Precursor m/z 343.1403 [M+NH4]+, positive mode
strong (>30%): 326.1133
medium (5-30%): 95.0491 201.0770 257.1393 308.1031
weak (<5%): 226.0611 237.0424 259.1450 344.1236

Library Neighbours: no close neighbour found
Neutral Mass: 325.1063
Formula: C17H15N3O4
Smiles: C(=O)(Cc1ccc(C)o1)Nc1cccc(-n2ccc(C(=O)O)n2)c1
Instrument: Orbitrap ID-X
Collision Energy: NCE 20%
